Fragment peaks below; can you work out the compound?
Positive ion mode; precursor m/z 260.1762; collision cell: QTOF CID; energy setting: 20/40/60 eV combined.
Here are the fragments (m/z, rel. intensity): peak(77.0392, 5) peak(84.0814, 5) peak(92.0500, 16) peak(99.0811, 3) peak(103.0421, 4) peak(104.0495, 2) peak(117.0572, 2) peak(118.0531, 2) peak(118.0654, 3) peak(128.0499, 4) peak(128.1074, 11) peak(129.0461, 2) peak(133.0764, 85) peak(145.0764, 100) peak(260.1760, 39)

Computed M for [M+H]+: 260.1762 - 1.0073 = 259.1689
There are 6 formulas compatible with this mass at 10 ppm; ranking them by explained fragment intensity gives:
C15H21N3O +1.8 ppm, 99%
C8H18FN9 +7.7 ppm, 57%
C12H22FN3O2 -2.6 ppm, 9%
C13H26NO2P -4.6 ppm, 9%
We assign C15H21N3O, which fits the MS/MS peaks best (+1.8 ppm; RDBE = 7).
Going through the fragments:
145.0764 C9H9N2+, loss of C6H13NO
133.0764 C8H9N2+, loss of C7H13NO
128.1074 C7H14NO+, loss of C8H8N2
92.0500 C6H6N+, loss of C9H16N2O
77.0392 C6H5+, loss of C9H17N3O; phenyl
Here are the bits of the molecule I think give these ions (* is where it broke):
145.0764 *Cc1nc2ccccc2n1C
133.0764 *c1nc2ccccc2n1C
128.1074 *CNC(C)C1CCCO1
The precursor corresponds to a C15H21N3O species with structure CC(NCc1nc2ccccc2n1C)C1CCCO1.
